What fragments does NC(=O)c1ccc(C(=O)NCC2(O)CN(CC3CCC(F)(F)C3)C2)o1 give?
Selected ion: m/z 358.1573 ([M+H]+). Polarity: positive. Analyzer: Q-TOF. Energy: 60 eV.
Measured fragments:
138.0194 (45), 99.0603 (89, C6H8F+), 97.0444 (11, C6H6F+), 95.0129 (30, C5H3O2+), 81.0697 (35, C6H9+), 79.0542 (100, C6H7+), 77.0387 (54, C6H5+)
Ion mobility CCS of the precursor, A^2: 181.4
